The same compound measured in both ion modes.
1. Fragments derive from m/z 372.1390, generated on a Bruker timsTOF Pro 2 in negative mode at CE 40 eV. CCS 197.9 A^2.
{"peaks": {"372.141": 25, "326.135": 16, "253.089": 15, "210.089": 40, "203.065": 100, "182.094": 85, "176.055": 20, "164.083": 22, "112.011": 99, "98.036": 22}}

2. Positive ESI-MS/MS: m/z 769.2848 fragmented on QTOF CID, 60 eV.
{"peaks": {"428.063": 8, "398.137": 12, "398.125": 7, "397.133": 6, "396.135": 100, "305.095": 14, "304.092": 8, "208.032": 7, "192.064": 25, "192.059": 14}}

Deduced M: 373.1463 from 372.1390 as [M-H]-, 373.1478 from 769.2848 as [2M+Na]+.
Formula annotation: C19H23N3O3S. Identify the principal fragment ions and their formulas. from the [2M+Na]+ precursor, 396.135 C19H23N3NaO3S+, 192.064 C8H11NNaO3+, 192.059 C9H10N3S+. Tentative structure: Cc1nc(NC(=O)CN2CCCCC(O)C2=O)sc1Cc1ccccc1.
